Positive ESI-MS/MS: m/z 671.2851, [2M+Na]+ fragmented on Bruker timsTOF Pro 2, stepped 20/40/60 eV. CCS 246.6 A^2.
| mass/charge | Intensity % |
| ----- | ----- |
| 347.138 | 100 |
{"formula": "C19H20N2O3", "rdbe": "11"}
